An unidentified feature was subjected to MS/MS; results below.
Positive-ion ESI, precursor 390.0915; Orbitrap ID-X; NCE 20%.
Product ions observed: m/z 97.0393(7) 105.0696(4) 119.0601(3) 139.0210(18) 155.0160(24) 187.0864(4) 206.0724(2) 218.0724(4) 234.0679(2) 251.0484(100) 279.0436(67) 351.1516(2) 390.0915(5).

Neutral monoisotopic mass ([M+H]+): 390.0915 - 1.0073 = 389.0842 Da
87 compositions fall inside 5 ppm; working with C18H16FN3O4S (-0.9 ppm; RDBE 12).
How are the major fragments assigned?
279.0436 C12H11N2O4S+, loss of C6H6FN
251.0484 C11H11N2O3S+, loss of C7H6FNO
218.0724 C11H9FN3O+, loss of C7H8O3S
155.0160 C7H7O2S+, loss of C11H10FN3O2
139.0210 C7H7OS+, loss of C11H10FN3O3
97.0393 C4H5N2O+, loss of C14H12FNO3S
Structure: Cc1ccc(S(=O)(=O)n2ccn(CC(=O)Nc3cccc(F)c3)c2=O)cc1 (C18H16FN3O4S).
